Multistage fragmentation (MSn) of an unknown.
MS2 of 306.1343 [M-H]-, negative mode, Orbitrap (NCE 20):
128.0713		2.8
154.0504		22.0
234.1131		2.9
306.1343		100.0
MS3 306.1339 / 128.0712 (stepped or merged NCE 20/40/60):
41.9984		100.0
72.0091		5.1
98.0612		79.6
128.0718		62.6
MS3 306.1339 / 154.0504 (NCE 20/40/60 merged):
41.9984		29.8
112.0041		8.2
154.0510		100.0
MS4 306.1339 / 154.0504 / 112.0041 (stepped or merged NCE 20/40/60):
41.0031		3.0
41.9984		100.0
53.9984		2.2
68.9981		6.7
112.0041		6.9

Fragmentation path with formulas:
C16H20NO5-, minus C10H10O3 gives C6H10NO2-
C16H20NO5-, minus C9H12O2 gives C7H8NO3-, minus C3H6 gives C4H2NO3-
formula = C16H21NO5
smiles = CCOc1ccccc1CNC(=O)C1CC(C)C(C(=O)O)O1
